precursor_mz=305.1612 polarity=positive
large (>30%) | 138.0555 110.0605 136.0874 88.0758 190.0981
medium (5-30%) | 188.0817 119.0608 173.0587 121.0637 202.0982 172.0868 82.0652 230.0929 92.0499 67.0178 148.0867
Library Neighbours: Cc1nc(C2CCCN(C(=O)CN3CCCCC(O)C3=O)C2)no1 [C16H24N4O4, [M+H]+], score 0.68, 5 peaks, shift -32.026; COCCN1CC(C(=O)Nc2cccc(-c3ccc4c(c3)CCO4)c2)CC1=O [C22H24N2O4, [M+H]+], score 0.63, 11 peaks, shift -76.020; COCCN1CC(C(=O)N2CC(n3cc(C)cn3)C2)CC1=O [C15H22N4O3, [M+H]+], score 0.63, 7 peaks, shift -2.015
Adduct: [M+H]+
Formula: C15H20N4O3
Fragments: 202.0982 C11H12N3O+, 190.0981 C10H12N3O+, 188.0817 C10H10N3O+, 138.0555 C7H8NO2+, 136.0874 C7H10N3+, 119.0608 C7H7N2+, 110.0605 C6H8NO+, 88.0758 C4H10NO+
Smiles: COCCN1CC(C(=O)Nc2nccnc2C2CC2)CC1=O
Instrument: Bruker timsTOF Pro 2
Collision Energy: 40 eV
Ccs: 166.2
